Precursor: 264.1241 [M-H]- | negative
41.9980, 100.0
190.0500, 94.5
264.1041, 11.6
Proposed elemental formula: C14H19NO4
Determine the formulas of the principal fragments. 41.9980 CNO-
Which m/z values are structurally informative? 41.9980 = cyanate
Functional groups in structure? carboxylic acid; carbamate; benzene ring
SMILES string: CC(C)(C)OC(=O)NC(CC(=O)O)c1ccccc1
Instrument: Orbitrap ID-X
Energy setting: 15% (normalized)
